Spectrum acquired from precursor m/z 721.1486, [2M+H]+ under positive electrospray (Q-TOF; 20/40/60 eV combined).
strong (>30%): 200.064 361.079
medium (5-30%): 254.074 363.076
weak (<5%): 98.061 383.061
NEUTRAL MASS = 360.0704
FORMULA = C13H14F2N4O4S
PRECURSOR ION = C26H29F4N8O8S2+
GROUPS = sulfonamide; pyridine
SMILES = CN1CCC(c2nc(-c3ccc(OCC(F)F)cn3)no2)S1(=O)=O
NAME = 5-{3-[5-(2,2-difluoroethoxy)pyridin-2-yl]-1,2,4-oxadiazol-5-yl}-2-methyl-1lambda6,2-thiazolidine-1,1-dione
